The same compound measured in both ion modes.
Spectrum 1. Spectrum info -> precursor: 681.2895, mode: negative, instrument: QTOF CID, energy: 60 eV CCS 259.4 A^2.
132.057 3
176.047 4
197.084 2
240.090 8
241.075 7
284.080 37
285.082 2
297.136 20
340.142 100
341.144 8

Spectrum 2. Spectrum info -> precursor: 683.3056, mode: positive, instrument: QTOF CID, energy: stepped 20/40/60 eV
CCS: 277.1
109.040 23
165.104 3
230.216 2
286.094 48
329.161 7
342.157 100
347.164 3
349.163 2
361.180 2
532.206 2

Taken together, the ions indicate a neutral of 341.1484 from 681.2895 as [2M-H]-, 341.1492 from 683.3056 as [2M+H]+.
FORMULA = C17H19N5O3
FRAGMENTS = from the [2M-H]- precursor, 340.142 C17H18N5O3-; 284.080 C13H10N5O3-; 240.090 C12H10N5O-; 176.047 C8H6N3O2-; 132.057 C7H6N3-
SMILES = c1ccc(-c2noc(=O)[nH]2)cc1NC(=O)c1cc(C)n(C(C)(C)C)n1
